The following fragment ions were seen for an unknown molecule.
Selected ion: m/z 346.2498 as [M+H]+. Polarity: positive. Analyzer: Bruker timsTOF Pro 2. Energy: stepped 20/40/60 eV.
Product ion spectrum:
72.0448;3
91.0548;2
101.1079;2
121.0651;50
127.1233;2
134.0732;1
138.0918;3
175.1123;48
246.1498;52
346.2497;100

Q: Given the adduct [M+H]+, what is the neutral mass? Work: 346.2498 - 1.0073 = 345.2425 Da.
Formula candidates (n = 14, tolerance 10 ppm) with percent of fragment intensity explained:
C13H31N9S +0.6 ppm, 35%
C20H31N3O2 +2.6 ppm, 100%
C10H29F2N9O2 +3.8 ppm, 33%
C15H32ClN7 +5.1 ppm, 64%
C13H28FN9O +7.1 ppm, 39%
The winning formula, C20H31N3O2, shows a +2.6 ppm deviation and RDBE 7.
Fragment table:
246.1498 C15H20NO2+, loss of C5H12N2
175.1123 C12H15O+, loss of C8H17N3O
138.0918 C8H12NO+, loss of C12H20N2O
121.0651 C8H9O+, loss of C12H23N3O
72.0448 C3H6NO+, loss of C17H26N2O
Substructure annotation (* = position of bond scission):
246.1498 *CCNC(=O)C1(c2ccc(OC)cc2)CCCC1
175.1123 *C1(c2ccc(OC)cc2)CCCC1
138.0918 *CCNC(=O)C1(*)CCCC1
72.0448 *CCNC(*)=O
Structure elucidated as COc1ccc(C2(C(=O)NCCN3CCN(C)CC3)CCCC2)cc1; its formula is C20H31N3O2.
